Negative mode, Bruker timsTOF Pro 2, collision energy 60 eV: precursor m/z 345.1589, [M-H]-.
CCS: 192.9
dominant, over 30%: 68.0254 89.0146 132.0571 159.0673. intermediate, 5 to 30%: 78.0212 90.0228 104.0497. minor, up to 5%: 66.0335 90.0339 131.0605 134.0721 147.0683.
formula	C18H18N8
groups	aniline nitrogen, benzene ring
smiles	c1ncn(Cc2ccc(CNc3ccc4nnc(C5CC5)n4n3)cc2)n1
